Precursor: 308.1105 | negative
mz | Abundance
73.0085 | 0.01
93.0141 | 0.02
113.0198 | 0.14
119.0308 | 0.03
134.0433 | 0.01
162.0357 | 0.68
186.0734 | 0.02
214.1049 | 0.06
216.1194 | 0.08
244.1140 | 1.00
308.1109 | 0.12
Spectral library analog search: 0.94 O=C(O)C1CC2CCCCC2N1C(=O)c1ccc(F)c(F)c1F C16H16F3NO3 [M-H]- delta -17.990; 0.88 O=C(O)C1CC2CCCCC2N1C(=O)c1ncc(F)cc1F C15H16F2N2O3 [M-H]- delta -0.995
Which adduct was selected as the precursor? [M-H]-
Molecular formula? C16H17F2NO3
Rings/DBs: 8
Give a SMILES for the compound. O=C(O)C1CC2CCCCC2N1C(=O)c1cccc(F)c1F
MS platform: Bruker timsTOF Pro 2
Collision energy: stepped 20/40/60 eV
CCS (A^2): 179.6
